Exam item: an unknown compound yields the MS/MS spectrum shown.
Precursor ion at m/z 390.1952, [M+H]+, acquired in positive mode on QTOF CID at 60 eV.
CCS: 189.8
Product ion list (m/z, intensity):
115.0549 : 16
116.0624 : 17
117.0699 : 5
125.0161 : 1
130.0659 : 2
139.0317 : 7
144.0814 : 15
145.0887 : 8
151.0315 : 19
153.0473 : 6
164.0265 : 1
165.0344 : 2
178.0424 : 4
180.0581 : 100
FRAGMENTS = 180.0581 C10H11ClN+, 153.0473 C9H10Cl+, 151.0315 C9H8Cl+, 145.0887 C10H11N+, 144.0814 C10H10N+, 139.0317 C8H8Cl+, 116.0624 C9H8+, 115.0549 C9H7+
FORMULA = C21H28ClN3O2
RDBE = 9
GROUPS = amide; tertiary amine; benzene ring; piperidine; pyrrolidine; aryl chloride
SMILES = O=C(CN1CCc2c(Cl)cccc2C1)N1CCC(C(=O)N2CCCC2)CC1
